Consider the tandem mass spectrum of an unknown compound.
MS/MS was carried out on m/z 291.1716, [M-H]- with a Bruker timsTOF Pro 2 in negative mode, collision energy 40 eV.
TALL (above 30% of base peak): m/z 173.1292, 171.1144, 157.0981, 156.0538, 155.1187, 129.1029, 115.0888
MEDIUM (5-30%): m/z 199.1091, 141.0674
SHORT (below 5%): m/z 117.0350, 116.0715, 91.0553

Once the [M-H]- adduct is accounted for, M = 291.1716 + 1.0073 = 292.1789 Da.
Candidate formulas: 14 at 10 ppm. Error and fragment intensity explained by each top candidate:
C16H24N2O3 +0.6 ppm, 93%
C13H25FN2O4 -3.3 ppm, 92%
C10H25N6O2P +4.2 ppm, 92%
C9H21FN8O2 +5.9 ppm, 92%
Tie-break: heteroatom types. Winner C16H24N2O3 (+0.6 ppm, RDBE 6); runner-up C13H25FN2O4 needs more element kinds.
Proposed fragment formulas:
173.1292 C8H17N2O2-, loss of C8H6O
171.1144 C8H15N2O2-, loss of C8H8O
157.0981 C7H13N2O2-, loss of C9H10O
156.0538 C6H8N2O3-, loss of C10H15
129.1029 C6H13N2O-, loss of C10H10O2
Likely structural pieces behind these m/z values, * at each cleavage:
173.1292 *NC(C(=O)NCC(C)O)C(C)C
171.1144 *NC(C(=O)NCC(C)O)C(C)C
156.0538 *C(=O)NC(*)C(=O)NCC(C)O
129.1029 *CNC(=O)C(N*)C(C)C
Top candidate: N-[(2R)-2-hydroxypropyl]-3-methyl-2-(2-phenylacetamido)butanamide, C16H24N2O3, SMILES CC(O)CNC(=O)C(NC(=O)Cc1ccccc1)C(C)C
